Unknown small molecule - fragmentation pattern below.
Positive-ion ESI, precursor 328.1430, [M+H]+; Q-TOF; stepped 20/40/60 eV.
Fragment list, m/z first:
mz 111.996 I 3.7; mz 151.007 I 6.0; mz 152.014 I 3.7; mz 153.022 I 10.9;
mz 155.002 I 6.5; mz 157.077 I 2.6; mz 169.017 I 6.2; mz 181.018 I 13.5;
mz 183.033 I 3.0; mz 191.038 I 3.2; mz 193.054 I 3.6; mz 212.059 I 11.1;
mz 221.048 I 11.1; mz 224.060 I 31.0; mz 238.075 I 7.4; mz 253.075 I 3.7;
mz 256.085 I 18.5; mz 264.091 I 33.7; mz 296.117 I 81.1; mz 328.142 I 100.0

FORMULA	C15H22ClN3O3
SMILES	COCC1CC(OC)CN1c1ncc(C(=O)N(C)C)cc1Cl
